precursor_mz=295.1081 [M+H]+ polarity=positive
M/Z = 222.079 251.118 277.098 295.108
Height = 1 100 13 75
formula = C17H14N2O3
class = Quinoline carboxylic acids
smiles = CCn1cc(C(=O)O)c(=O)c2ccc(-c3ccncc3)cc21
name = Rosoxacin
instrument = Orbitrap ID-X
collision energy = NCE 20%
